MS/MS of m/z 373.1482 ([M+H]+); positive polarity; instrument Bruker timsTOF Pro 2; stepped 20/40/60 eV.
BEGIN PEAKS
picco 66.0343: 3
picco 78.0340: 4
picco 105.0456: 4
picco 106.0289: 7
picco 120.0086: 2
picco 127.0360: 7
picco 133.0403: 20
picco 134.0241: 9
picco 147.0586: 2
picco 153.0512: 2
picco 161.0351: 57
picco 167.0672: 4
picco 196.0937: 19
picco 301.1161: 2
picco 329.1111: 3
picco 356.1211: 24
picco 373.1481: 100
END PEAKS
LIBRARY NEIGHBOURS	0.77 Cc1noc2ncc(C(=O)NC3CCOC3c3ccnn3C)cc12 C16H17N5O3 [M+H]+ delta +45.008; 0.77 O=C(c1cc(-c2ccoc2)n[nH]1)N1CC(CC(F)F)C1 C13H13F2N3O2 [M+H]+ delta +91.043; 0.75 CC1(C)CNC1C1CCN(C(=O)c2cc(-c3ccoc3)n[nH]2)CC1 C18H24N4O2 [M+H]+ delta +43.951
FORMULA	C19H18F2N4O2
PRECURSOR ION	C19H19F2N4O2+
NEUTRAL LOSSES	H3N (ammonia) to 356.1211
GROUPS	amide, secondary amine, benzene ring, pyridine, piperidine, aryl fluoride
SMILES	N(C(=O)c1cnc2onc(C)c2c1)C1CNCCC1c1ccc(F)c(F)c1
